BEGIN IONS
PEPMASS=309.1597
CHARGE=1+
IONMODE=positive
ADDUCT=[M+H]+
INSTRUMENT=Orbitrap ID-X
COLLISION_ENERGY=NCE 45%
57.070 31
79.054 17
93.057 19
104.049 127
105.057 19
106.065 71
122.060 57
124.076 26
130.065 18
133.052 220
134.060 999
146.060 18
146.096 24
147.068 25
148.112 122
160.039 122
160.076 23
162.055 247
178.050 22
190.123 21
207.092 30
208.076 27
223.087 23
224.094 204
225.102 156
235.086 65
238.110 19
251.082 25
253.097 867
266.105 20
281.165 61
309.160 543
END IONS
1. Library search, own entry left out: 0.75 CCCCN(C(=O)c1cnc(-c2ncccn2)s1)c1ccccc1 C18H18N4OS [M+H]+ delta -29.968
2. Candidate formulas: C19H20N2O2 (-0.2 ppm), C11H21F5N2O2 (+0.3 ppm), C10H22FN6O2P (-0.5 ppm); 14 CHNOPSFCl formulas within 5 ppm
3. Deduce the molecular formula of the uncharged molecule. C19H20N2O2
4. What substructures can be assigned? amide, benzene ring, pyridine, furan
5. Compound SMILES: CCCCN(C(=O)c1cc2nc(C)ccc2o1)c1ccccc1
